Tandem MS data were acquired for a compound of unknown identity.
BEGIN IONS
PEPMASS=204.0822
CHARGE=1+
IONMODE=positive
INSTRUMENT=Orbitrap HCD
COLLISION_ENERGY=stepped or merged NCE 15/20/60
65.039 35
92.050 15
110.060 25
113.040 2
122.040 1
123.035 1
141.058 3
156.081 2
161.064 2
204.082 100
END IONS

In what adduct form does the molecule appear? [M+H]+. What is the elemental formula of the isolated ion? C12H11FNO+. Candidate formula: C12H10FNO. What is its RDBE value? 8. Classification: Pyridines and derivatives / Hydropyridines. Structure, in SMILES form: Cc1ccc(=O)n(-c2cccc(F)c2)c1. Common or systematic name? Fluorofenidone.
